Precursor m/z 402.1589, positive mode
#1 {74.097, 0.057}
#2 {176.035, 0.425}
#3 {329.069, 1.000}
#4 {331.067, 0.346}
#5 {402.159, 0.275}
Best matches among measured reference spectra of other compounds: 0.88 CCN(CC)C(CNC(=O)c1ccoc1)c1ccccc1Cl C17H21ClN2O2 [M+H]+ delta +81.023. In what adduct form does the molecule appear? [M+H]+. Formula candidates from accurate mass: C14H23F4N5O2S (+1.9 ppm), C21H24ClN3O3 (+2.5 ppm), C10H22F2N9O4P (+3.9 ppm), C14H18F3N9O2 (-4.8 ppm); 119 CHNOPSFCl formulas within 10 ppm. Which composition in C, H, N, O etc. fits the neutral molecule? C21H24ClN3O3. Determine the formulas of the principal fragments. 329.069 C17H14ClN2O3+, 176.035 C9H6NO3+, 74.097 C4H12N+. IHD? 11. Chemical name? N-[2-(2-chlorophenyl)-2-(diethylamino)ethyl]-3-oxo-3,4-dihydro-2H-1,4-benzoxazine-7-carboxamide. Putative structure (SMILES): CCN(CC)C(CNC(=O)c1ccc2c(c1)OCC(=O)N2)c1ccccc1Cl. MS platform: Bruker timsTOF Pro 2. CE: 20 eV. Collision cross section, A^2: 199.2.
